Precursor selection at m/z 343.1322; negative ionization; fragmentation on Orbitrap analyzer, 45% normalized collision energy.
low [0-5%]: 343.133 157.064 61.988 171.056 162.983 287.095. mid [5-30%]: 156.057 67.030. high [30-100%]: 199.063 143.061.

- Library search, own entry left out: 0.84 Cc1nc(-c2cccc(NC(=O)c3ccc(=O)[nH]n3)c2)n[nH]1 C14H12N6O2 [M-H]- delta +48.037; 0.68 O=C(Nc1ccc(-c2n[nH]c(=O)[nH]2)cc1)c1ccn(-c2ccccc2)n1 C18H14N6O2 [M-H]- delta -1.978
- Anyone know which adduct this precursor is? [M-H]-
- Formula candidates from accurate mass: C13H21ClF4N4 (+1.1 ppm), C13H26FO7P (-1.6 ppm), C19H16N6O (+2.7 ppm), C13H23F3N2O3S (+3.9 ppm), C21H22F2S (-4.5 ppm); 36 CHNOPSFCl formulas within 5 ppm
- Write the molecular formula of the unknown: C19H16N6O
- Structure, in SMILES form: c1(C)nc(-c2cccc(NC(=O)c3ccc(-n4ccnc4)cc3)c2)n[nH]1
